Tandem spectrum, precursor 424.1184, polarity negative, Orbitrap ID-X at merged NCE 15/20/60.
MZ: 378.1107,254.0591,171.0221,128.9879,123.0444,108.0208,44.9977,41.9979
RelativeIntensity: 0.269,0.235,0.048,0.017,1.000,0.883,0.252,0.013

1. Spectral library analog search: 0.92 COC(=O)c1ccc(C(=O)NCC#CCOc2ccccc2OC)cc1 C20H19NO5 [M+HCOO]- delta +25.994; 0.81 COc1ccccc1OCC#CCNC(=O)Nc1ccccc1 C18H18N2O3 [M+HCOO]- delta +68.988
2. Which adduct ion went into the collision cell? [M+HCOO]-
3. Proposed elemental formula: C17H21N3O5S
4. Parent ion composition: C18H22N3O7S-
5. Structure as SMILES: c1ccc(OCCNS(=O)(=O)c2cc3n(c2)CCCNC3=O)c(OC)c1
